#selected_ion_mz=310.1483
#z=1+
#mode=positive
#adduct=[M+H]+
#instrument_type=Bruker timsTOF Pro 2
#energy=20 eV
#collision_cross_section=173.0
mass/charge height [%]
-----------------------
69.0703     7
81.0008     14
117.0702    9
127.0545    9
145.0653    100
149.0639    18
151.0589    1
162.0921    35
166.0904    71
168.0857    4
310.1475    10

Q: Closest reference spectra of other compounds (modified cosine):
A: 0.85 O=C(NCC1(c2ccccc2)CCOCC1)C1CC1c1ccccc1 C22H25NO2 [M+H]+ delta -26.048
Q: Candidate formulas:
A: C16H21ClFN3 (+0.7 ppm), C16H23NO3S (+3.7 ppm), C9H17F6N5 (+7.1 ppm); 24 CHNOPSFCl formulas within 10 ppm
Q: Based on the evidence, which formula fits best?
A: C16H23NO3S
Q: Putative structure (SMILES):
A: CC(C)(CCS(C)(=O)=O)NC(=O)C1CC1c1ccccc1
